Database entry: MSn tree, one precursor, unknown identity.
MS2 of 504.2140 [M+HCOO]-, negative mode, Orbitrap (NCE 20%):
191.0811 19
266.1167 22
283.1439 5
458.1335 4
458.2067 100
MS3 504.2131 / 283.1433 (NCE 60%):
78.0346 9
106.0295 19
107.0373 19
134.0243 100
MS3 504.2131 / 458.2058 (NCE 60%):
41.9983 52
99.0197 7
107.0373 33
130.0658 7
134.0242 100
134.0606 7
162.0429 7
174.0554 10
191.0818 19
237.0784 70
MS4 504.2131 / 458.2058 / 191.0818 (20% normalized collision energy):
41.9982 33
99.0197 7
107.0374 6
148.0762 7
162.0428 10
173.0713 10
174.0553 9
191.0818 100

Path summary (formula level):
C28H30N3O6-, minus C11H11NO4 gives C17H19N2O2-
C28H30N3O6-, minus CH2O2 gives C27H28N3O4-, minus C17H17NO2 gives C10H11N2O2-
FORMULA	C27H29N3O4
SMILES	CCOc1ccc(NC(=O)C(Cc2ccccc2)NC(=O)CNC(=O)c2ccc(C)cc2)cc1
